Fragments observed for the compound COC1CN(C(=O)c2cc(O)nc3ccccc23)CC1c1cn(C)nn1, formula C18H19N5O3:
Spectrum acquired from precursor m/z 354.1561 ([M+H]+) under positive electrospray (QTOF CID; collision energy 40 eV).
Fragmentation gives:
big peaks (over 30%): 116.0502 [C8H6N+] / 144.0454 [C9H6NO+] / 172.0403 [C10H6NO2+]
mid-size peaks (5 to 30%): 94.0658 / 111.0683 / 121.0769 [C7H9N2+] / 122.0846 [C7H10N2+] / 235.0874 [C15H11N2O+]
